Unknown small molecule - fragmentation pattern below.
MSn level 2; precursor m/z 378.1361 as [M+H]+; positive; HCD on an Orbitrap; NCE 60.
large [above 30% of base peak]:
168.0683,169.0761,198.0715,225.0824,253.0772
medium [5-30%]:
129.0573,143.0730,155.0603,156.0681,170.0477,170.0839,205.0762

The [M+H]+ assignment implies a neutral mass of 378.1361 - 1.0073 = 377.1288 Da.
Formula: C20H16FN5O2, +0.1 ppm, RDBE 15 (one of 54 candidates at 5 ppm).
Formulas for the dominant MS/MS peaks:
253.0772 C15H10FN2O+, loss of C5H7N3O
225.0824 C14H10FN2+, loss of C6H7N3O2
205.0762 C14H9N2+, loss of C6H8FN3O2
169.0761 C11H9N2+, loss of C9H8FN3O2
155.0603 C10H7N2+, loss of C10H10FN3O2
Portions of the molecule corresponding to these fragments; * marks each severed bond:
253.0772 *Nc1ccc(Oc2ccc(F)cc2)c2ccncc12
Answer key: N-[5-(4-fluorophenoxy)isoquinolin-8-yl]-3-(1H-1,2,3-triazol-1-yl)propanamide (C20H16FN5O2); SMILES n1ccn(CCC(=O)Nc2ccc(Oc3ccc(F)cc3)c3ccncc23)n1
